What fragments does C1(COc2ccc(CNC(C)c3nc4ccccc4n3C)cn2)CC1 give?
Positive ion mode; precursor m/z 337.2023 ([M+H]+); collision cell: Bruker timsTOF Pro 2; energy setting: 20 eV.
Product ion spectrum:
major, over 30% at m/z 133.077 [C8H9N2+]; 159.092 [C10H11N2+]; 162.092 [C10H12NO+]; 337.203 [C20H25N4O+].
moderate, 5 to 30% at m/z 108.045 [C6H6NO+]; 151.087 [C8H11N2O+]; 205.135 [C12H17N2O+]; 283.156 [C16H19N4O+].
